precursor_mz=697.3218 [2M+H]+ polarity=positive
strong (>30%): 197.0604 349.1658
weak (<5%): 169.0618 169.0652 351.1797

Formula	C20H20N4O2
Fragments	349.1658 C20H21N4O2+, 197.0604 C13H9O2+
Groups	amide, benzene ring
Smiles	O(c1ccccc1)c1cccc(C(=O)N2CCn3c(CC)nnc3C2)c1
Name	3-ethyl-7-(3-phenoxybenzoyl)-5H,6H,7H,8H-[1,2,4]triazolo[4,3-a]pyrazine
Instrument	Bruker timsTOF Pro 2
Collision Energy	60 eV
Ccs	257.8
